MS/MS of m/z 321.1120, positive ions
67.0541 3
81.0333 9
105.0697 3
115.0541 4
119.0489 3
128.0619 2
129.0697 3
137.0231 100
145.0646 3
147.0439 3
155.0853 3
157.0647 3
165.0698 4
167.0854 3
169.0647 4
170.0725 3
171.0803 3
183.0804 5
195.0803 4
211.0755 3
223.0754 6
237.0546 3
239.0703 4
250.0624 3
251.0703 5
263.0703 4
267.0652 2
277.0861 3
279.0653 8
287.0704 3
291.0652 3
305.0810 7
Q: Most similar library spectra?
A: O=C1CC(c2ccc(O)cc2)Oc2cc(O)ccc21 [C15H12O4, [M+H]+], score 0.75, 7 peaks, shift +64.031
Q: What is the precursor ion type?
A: [M+H]+
Q: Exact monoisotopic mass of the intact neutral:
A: 320.1049
Q: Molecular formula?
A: C20H16O4
Q: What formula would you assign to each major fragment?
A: 305.0810 C19H13O4+, 279.0653 C17H11O4+, 251.0703 C16H11O3+, 239.0703 C15H11O3+, 81.0333 C5H5O+
Q: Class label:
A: Isoflavonoids / Pyranoisoflavonoids
Q: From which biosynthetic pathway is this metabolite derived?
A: Shikimates and Phenylpropanoids > Isoflavonoids
Q: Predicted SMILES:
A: CC1(C)C=Cc2cc(-c3coc4cc(O)ccc4c3=O)ccc2O1
Q: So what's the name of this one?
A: Corylin
Q: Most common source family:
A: Fabaceae
Q: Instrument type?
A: Orbitrap ID-X
Q: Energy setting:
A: 60% (normalized)
